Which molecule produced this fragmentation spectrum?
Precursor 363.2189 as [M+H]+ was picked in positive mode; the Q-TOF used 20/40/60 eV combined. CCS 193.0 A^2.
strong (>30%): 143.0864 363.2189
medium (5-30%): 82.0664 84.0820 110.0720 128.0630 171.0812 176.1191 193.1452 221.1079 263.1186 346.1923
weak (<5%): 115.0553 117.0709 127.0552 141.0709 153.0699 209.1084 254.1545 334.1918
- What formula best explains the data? C22H26N4O
- Can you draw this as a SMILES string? c12cnn(C3CCN(C(=O)C4CC45CCc4ccccc45)CC3)c1CNC2
